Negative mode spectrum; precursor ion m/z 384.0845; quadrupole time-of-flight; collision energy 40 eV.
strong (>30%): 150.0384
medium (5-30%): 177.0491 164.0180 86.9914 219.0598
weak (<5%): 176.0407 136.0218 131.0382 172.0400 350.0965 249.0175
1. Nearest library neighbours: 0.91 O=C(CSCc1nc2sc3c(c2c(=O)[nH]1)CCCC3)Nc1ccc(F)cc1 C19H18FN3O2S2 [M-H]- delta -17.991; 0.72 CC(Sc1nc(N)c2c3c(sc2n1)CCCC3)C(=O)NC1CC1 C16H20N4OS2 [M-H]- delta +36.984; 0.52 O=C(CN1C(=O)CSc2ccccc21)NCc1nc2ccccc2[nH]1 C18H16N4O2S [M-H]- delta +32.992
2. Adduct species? [M-H]-
3. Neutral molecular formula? C19H19N3O2S2
4. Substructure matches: amide, thioether, benzene ring, thiophene, pyrimidine
5. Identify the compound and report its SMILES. C1CCc2c(sc3nc(CSCC(=O)Nc4ccccc4)[nH]c(=O)c23)C1
